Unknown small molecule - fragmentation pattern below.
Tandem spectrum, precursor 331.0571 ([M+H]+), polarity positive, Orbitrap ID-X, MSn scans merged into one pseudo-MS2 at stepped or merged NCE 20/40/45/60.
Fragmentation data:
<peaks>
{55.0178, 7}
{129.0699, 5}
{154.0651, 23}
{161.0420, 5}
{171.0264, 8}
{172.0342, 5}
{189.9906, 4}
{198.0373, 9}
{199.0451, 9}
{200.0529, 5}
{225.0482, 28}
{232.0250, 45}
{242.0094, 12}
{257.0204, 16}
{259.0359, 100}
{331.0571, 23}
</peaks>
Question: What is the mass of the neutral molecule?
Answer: 330.0497
Question: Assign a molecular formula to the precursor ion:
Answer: C16H15N2O2S2+
Question: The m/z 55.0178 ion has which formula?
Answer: C3H3O+
Question: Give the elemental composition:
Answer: C16H14N2O2S2
Question: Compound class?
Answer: Organoheterocyclic compounds / Thienopyrimidines
Question: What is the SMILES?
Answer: Cc1ccc(-c2csc3ncnc(SCCC(=O)O)c23)cc1
Question: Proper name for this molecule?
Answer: TTP 22
